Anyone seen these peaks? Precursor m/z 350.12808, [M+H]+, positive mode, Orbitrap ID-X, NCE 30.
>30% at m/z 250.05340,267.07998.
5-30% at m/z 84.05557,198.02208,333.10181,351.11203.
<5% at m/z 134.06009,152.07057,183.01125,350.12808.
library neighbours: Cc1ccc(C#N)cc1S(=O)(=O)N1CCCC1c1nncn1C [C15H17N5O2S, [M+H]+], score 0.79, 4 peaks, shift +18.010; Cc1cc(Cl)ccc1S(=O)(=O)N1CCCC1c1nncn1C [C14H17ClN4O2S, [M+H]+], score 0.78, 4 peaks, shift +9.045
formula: C15H19N5O3S
fragments: 267.07998 C12H15N2O3S+, 250.05340 C12H12NO3S+, 198.02208 C8H8NO3S+
groups: amide, sulfonamide, benzene ring, pyrrolidine
smiles: Cc1ccc(S(=O)(=O)N2CCCC2c2nncn2C)cc1C(N)=O
